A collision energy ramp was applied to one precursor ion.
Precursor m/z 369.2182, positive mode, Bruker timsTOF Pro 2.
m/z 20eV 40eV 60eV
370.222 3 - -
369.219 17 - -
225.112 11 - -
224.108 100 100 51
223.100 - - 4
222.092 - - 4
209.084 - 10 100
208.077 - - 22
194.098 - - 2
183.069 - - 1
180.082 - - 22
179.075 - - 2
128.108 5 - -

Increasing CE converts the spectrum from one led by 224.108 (C15H14NO+) to one led by 209.084 (C14H11NO+).
1. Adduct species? [M+H]+
2. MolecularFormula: C22H28N2O3
3. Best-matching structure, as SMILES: Cc1cccc(Nc2ccccc2C(=O)NCC2(CCO)CCOC2)c1C
